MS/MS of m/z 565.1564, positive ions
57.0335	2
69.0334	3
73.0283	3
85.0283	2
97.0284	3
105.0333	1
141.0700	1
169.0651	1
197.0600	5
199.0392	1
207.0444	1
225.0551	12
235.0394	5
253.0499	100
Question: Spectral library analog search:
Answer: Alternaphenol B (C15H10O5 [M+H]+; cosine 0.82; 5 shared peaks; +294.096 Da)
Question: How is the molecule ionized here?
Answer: [M+H]+
Question: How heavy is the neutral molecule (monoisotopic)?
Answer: 564.1479
Question: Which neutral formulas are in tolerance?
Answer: C18H26FN8O10P (-0.4 ppm), C26H28O14 (+2.2 ppm), C19H31Cl2N10O2PS (+4.3 ppm); 386 CHNOPSFCl formulas within 5 ppm
Question: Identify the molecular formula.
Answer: C26H28O14
Question: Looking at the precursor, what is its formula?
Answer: C26H29O14+
Question: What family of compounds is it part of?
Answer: Benzenoids > Anthracenes > Anthraquinones
Question: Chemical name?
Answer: Lucidin-3-O-primveroside
Question: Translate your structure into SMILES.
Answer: O=C1c2ccccc2C(=O)c2c1cc(OC1OC(COC3OCC(O)C(O)C3O)C(O)C(O)C1O)c(CO)c2O
Question: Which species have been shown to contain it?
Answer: Rubia tinctorum, Rubia yunnanensis, Rubia wallichiana, Rubia argyi, among others
Question: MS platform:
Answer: Orbitrap ID-X
Question: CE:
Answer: 60% (normalized)
